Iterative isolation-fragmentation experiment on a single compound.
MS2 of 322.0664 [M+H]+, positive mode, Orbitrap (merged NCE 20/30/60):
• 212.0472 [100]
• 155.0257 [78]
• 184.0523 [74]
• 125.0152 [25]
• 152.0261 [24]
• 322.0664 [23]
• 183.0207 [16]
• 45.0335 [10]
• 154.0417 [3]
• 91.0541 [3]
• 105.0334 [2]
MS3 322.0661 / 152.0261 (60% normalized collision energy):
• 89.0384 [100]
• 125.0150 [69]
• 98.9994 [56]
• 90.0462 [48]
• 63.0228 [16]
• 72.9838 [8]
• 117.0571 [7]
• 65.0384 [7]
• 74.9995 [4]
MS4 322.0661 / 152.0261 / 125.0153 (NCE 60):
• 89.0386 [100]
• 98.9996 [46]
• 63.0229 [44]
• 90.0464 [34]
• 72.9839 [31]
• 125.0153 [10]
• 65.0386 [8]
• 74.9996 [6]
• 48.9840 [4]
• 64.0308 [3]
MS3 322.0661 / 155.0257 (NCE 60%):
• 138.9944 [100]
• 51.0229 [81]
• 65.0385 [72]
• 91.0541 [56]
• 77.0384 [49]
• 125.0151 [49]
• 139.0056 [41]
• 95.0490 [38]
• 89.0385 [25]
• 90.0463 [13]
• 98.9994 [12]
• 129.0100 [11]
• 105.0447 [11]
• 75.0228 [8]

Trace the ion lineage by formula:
C16H17ClNO2S+, minus C8H10O2S gives C8H7ClN+, minus CHN gives C7H6Cl+
C16H17ClNO2S+, minus C8H9NOS gives C8H8ClO+
Write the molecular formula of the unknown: C16H16ClNO2S. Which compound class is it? Organic acids and derivatives > Carboxylic acids and derivatives > Amino acids, peptides, and analogues. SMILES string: COC(=O)C(c1ccccc1Cl)N1CCc2ccsc2C1.
